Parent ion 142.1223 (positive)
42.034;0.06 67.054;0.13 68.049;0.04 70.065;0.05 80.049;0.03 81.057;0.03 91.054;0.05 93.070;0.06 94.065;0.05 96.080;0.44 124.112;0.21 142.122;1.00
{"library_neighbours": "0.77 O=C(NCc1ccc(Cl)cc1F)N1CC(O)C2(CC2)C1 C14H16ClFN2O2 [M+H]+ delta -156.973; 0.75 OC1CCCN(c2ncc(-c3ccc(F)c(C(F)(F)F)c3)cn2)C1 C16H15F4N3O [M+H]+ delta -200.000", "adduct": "[M+H]+", "formula": "C8H15NO", "fragments": "124.112 C8H14N+, 96.080 C6H10N+, 94.065 C6H8N+, 93.070 C7H9+, 91.054 C7H7+, 70.065 C4H8N+, 67.054 C5H7+, 42.034 C2H4N+", "class": "Alkaloids and derivatives > Tropane alkaloids", "np_class": "Alkaloids / Ornithine alkaloids / Tropane alkaloids", "name": "Tropine", "smiles": "CN1C2CCC1CC(O)C2", "instrument": "Orbitrap ID-X, MSn scans merged into one pseudo-MS2", "collision_energy": "stepped or merged NCE 20/40/45/60"}
